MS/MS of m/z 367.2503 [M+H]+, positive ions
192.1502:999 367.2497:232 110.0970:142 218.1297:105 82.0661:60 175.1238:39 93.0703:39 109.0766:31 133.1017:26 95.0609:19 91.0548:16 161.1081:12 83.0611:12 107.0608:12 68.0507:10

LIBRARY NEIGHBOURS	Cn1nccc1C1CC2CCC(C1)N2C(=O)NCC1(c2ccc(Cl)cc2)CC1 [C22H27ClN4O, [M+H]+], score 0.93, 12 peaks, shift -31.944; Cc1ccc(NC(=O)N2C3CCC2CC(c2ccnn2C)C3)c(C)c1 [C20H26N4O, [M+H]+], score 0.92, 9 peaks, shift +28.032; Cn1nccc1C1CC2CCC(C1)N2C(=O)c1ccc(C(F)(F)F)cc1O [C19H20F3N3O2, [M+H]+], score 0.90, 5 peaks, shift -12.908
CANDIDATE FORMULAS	C19H39FOS2 (+1.1 ppm), C20H35N2O2P (-1.6 ppm), C22H30N4O (+2.9 ppm), C16H32F2N4O3 (-3.3 ppm); 26 CHNOPSFCl formulas within 10 ppm
FORMULA	C22H30N4O
PRECURSOR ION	C22H31N4O+
FRAGMENTS	218.1297 C12H16N3O+, 192.1502 C11H18N3+, 175.1238 C11H15N2+, 110.0970 C7H12N+, 82.0661 C5H8N+
SMILES	Cc1ccc(CCNC(=O)N2C3CCC2CC(c2ccnn2C)C3)c(C)c1
INSTRUMENT	Bruker timsTOF Pro 2
COLLISION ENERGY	40 eV
CCS	184.2
